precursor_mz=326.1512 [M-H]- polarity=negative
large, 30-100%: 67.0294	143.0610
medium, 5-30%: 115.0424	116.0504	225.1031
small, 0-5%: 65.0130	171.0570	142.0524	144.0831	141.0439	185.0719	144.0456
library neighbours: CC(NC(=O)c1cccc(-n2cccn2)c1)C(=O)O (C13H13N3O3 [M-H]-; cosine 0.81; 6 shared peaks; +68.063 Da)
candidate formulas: C18H21N3O3 (+0.6 ppm), C15H22FN3O4 (-2.9 ppm), C18H24ClF2N (+5.9 ppm); 37 CHNOPSFCl formulas within 10 ppm
formula: C18H21N3O3
precursor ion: C18H20N3O3-
smiles: O=C(O)CCC1CCCCN1C(=O)c1cccc(-n2cccn2)c1
instrument: Bruker timsTOF Pro 2
collision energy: 60 eV
ccs: 178.2
